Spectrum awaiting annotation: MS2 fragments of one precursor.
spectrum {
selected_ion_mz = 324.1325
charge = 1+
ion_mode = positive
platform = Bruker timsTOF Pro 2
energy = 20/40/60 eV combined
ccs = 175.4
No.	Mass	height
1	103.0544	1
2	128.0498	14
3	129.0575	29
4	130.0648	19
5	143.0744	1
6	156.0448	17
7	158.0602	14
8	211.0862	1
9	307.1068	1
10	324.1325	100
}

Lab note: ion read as [M+H]+, so M = 324.1325 - 1.0073 = 323.1252 Da.
42 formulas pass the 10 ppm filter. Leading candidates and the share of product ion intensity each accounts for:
C11H14FN9O2 -0.7 ppm, 100%
C16H16F3N3O +2.1 ppm, 100%
C12H18N7O2P -2.3 ppm, 100%
C14H13N9O +2.8 ppm, 100%
C18H17N3O3 -5.5 ppm, 100%
C16H16F3N3O or C14H13N9O? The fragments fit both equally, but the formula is C16H16F3N3O (+2.1 ppm, RDBE 9).
Consistent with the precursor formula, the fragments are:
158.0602 C10H8NO+, loss of C6H9F3N2
156.0448 C10H6NO+, loss of C6H11F3N2
130.0648 C9H8N+, loss of C7H9F3N2O
129.0575 C9H7N+, loss of C7H10F3N2O
128.0498 C9H6N+, loss of C7H11F3N2O
Candidate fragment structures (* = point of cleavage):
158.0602 *C(=O)c1ccc2ncccc2c1
156.0448 *C(=O)c1ccc2ncccc2c1
130.0648 *c1ccc2ncccc2c1
129.0575 *c1ccc2ncccc2c1
Best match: 1-(quinoline-6-carbonyl)-6-(trifluoromethyl)piperidin-3-amine (C16H16F3N3O), SMILES NC1CCC(C(F)(F)F)N(C(=O)c2ccc3ncccc3c2)C1
